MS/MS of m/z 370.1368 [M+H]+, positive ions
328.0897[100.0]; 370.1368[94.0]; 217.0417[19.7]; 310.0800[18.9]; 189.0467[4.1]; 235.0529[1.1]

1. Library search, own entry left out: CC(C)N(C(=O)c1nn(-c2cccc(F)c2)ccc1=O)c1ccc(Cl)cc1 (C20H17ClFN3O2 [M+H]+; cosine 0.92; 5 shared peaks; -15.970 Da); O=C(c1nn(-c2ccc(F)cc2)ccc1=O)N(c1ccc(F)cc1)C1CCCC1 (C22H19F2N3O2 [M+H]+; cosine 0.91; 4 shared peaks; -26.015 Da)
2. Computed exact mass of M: 369.1289
3. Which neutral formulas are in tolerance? C20H17F2N3O2 (+1.7 ppm), C12H24ClF4N3OS (+8.3 ppm), C25H17F2N (-9.2 ppm); 96 CHNOPSFCl formulas within 10 ppm
4. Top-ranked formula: C20H17F2N3O2
5. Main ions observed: 328.0897 C17H12F2N3O2+, 310.0800 C17H10F2N3O+, 217.0417 C11H6FN2O2+
6. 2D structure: CC(C)N(C(=O)c1nn(-c2ccc(F)cc2)ccc1=O)c1ccc(F)cc1
7. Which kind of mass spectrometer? Bruker timsTOF Pro 2
8. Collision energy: 20 eV
9. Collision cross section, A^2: 177.3
